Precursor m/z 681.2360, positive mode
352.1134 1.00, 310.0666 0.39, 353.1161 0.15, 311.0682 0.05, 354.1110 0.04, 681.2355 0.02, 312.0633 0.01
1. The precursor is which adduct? [2M+Na]+
2. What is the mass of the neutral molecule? 329.1232
3. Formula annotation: C14H23N3O2S2
4. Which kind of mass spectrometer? Bruker timsTOF Pro 2
5. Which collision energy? 20/40/60 eV combined
6. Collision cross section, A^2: 251.7
